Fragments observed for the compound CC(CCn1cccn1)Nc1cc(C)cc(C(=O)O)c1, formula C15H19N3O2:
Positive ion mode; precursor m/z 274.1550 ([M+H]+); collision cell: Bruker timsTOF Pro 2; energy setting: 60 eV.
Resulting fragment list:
x: [69.0448,77.0385,79.0544,81.0449,91.0545,93.0578,117.0576,118.0648,119.0727,123.0923,130.0649,132.0807,164.0711]
height: [46,9,6,100,13,4,7,8,3,11,2,4,8]
label: ["C3H5N2+","C6H5+","C6H7+","C4H5N2+","C7H7+","C6H7N+","C8H7N+","C8H8N+","C8H9N+","C7H11N2+","C9H8N+","C9H10N+","C9H10NO2+"]
